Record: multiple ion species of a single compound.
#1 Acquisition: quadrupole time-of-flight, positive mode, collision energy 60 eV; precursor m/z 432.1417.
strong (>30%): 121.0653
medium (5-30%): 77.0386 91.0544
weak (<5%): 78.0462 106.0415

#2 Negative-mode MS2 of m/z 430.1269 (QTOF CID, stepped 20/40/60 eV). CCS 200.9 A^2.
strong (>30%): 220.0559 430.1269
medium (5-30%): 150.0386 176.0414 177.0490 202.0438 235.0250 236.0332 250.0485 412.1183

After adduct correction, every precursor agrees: 431.1344 from 432.1417 as [M+H]+, 431.1342 from 430.1269 as [M-H]-.
Predicted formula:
C21H25N3O3S2
Fragmentation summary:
from the [M+H]+ precursor, 121.0653 C8H9O+, 91.0544 C7H7+, 78.0462 C6H6+, 77.0386 C6H5+
Any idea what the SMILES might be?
COc1ccc(COCC(O)CSc2nc(N)c3c4c(sc3n2)CCCC4)cc1
